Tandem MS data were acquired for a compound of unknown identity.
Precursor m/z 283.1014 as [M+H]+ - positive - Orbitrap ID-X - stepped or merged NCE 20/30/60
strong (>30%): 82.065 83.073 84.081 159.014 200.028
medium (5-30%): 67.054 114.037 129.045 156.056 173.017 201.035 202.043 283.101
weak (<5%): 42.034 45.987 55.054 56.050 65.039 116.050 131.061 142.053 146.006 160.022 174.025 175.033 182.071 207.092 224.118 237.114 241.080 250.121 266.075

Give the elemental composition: C15H14N4S. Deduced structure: N#Cc1ccc(-c2csc(NN=C3CCCC3)n2)cc1. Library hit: Remodelin.
